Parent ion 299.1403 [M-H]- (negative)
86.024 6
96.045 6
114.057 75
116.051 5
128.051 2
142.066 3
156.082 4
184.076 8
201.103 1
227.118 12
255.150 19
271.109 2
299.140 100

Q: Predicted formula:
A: C17H20N2O3
Q: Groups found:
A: carboxylic acid; amide; benzene ring; indole
Q: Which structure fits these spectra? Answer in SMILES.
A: O=C(CCCc1c[nH]c2ccccc12)NC1(C(=O)O)CCC1
Q: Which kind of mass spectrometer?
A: Bruker timsTOF Pro 2
Q: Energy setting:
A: stepped 20/40/60 eV
Q: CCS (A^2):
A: 171.5
